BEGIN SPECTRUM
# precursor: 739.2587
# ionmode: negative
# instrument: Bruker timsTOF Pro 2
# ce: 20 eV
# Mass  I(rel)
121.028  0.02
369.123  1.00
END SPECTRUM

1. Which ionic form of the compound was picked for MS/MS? [2M-H]-
2. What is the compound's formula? C20H19FN2O4
3. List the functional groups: amide; lactam; phenol; benzene ring; aryl fluoride
4. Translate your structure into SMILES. O=C(C1CC(=O)N(c2ccc(F)cc2)C1)N1CCOc2cc(O)ccc2C1
